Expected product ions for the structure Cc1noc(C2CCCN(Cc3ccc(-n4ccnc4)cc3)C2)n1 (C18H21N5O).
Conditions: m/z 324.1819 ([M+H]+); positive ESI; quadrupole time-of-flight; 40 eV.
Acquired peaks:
324.1811 (96, C18H22N5O+), 267.1607 (53), 240.1503 (33, C15H18N3+), 186.1033 (32, C11H12N3+), 158.0841 (662, C10H10N2+), 157.0768 (999, C10H9N2+), 145.0764 (41, C9H9N2+), 130.0656 (107, C9H8N+)
Ion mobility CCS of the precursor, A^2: 178.1
